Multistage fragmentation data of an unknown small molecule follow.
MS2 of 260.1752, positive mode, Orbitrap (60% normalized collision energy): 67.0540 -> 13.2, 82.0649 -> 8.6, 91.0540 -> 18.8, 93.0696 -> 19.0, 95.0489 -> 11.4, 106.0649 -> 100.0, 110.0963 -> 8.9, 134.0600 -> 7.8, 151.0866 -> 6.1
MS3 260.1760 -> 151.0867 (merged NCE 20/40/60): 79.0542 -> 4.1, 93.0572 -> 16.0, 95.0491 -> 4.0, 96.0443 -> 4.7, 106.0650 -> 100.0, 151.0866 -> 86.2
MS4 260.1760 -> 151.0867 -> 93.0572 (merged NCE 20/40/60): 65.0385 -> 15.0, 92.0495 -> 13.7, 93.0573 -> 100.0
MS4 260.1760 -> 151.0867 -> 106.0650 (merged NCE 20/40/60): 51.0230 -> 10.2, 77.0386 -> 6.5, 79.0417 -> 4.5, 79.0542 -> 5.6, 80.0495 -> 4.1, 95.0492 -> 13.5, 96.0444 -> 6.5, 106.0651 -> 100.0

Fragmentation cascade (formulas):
C15H22N3O+ -(C7H11N)-> C8H11N2O+ -(C2H4NO)-> C6H7N+
C15H22N3O+ -(C7H11N)-> C8H11N2O+ -(CH3NO)-> C7H8N+
- Precursor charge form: [M+H]+
- Write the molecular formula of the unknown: C15H21N3O
- Write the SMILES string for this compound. O=C(CCc1ccncc1)NC1CC2CCC(C1)N2
